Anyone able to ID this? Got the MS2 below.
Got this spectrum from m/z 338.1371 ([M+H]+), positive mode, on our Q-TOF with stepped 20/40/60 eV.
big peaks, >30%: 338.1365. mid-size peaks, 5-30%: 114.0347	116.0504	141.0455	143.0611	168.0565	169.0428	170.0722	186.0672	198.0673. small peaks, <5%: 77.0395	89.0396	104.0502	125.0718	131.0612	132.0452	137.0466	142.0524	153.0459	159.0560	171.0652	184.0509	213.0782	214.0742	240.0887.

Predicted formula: C16H15N7O2. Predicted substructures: benzene ring, pyrimidine. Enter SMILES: CC(C)c1nc(Cn2cnc3c(nnn3-c3ccccc3)c2=O)no1.
